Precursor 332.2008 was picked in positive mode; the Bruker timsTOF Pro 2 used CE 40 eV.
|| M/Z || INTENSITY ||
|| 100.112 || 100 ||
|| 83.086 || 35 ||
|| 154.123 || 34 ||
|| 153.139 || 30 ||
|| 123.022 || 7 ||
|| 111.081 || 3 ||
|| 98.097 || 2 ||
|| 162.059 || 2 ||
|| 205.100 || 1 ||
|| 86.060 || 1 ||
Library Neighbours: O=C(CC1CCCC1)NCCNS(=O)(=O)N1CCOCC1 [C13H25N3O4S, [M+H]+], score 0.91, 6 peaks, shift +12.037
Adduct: [M+H]+
Formula: C15H29N3O3S
Fragments: 154.123 C9H16NO+; 100.112 C6H14N+; 83.086 C6H11+
Groups: amide, sulfonamide, piperidine
Smiles: CC1CCCN(S(=O)(=O)NCCNC(=O)CC2CCCC2)C1
